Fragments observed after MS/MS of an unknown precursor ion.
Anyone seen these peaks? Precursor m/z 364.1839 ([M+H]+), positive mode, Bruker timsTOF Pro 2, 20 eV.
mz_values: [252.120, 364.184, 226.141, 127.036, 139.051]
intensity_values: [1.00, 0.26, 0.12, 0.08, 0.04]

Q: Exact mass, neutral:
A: 363.1758
Q: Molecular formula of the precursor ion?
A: C19H24F2N3O2+
Q: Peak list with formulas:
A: 252.120 C14H16F2NO+, 226.141 C13H18F2N+, 139.051 C6H7N2O2+, 127.036 C7H5F2+
Q: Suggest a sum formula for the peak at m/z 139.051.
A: C6H7N2O2+
Q: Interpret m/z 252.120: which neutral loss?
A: C5H8N2O
Q: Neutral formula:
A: C19H23F2N3O2
Q: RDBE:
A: 9
Q: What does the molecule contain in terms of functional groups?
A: urea, benzene ring, piperidine, aryl fluoride
Q: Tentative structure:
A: c1(C)cc(CNC(=O)N2CCC(CCc3ccc(F)cc3F)CC2)no1
